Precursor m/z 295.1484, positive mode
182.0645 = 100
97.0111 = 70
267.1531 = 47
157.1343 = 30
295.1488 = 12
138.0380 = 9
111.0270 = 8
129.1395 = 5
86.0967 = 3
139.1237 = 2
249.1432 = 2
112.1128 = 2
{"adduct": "[M+H]+", "neutral_mass": "294.1402", "formula": "C15H22N2O2S", "precursor_ion": "C15H23N2O2S+", "fragments": "267.1531 C14H23N2OS+; 182.0645 C9H12NOS+; 157.1343 C8H17N2O+; 138.0380 C7H8NS+; 97.0111 C5H5S+", "neutral_losses": "CO (carbon monoxide) to 267.1531", "diagnostic_ions": "86.0967 = leucine/isoleucine immonium", "smiles": "CC(C)CC1C(=O)NCCN1C(=O)CCc1ccsc1", "instrument": "Bruker timsTOF Pro 2", "collision_energy": "stepped 20/40/60 eV", "ccs": "170.7"}
